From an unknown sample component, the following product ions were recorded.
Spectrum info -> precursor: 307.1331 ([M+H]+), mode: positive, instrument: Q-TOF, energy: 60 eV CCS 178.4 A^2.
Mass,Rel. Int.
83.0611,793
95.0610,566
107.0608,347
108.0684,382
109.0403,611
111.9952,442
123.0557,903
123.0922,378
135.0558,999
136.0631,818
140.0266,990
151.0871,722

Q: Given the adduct [M+H]+, what is the neutral mass? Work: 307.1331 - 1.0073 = 306.1258 Da.
Formula: C15H19ClN4O, +3.5 ppm, RDBE 8 (one of 41 candidates at 10 ppm).
Product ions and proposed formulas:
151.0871 C8H11N2O+, loss of C7H9ClN2
140.0266 C7H7ClN+, loss of C8H13N3O
135.0558 C7H7N2O+, loss of C8H13ClN2
111.9952 C5H3ClN+, loss of C10H17N3O
109.0403 C5H5N2O+, loss of C10H15ClN2
108.0684 C6H8N2+, loss of C9H12ClN2O
83.0611 C4H7N2+, loss of C11H13ClN2O
Substructures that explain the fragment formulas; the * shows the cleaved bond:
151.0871 *C(=O)c1c(C)n[nH]c1C(C)C
140.0266 *C(C)c1ccc(Cl)cn1
111.9952 *c1ccc(Cl)cn1
109.0403 *C(=O)c1c(C)n[nH]c1*
It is N-[(1S)-1-(5-chloropyridin-2-yl)ethyl]-3-methyl-5-(propan-2-yl)-1H-pyrazole-4-carboxamide, C15H19ClN4O; SMILES string Cc1n[nH]c(C(C)C)c1C(=O)NC(C)c1ccc(Cl)cn1.
